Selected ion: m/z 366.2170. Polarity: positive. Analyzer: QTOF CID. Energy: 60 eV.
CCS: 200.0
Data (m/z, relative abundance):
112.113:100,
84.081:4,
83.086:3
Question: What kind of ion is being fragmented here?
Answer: [M+H]+
Question: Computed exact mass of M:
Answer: 365.2103
Question: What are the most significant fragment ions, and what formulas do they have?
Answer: 112.113 C7H14N+, 84.081 C5H10N+, 83.086 C6H11+
Question: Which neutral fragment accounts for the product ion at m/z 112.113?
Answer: C15H14N2O2
Question: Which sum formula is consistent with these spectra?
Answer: C22H27N3O2
Question: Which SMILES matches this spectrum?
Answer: C(C(=O)Nc1ccccc1C(=O)NCc1ccccc1)N1CCCCC1C
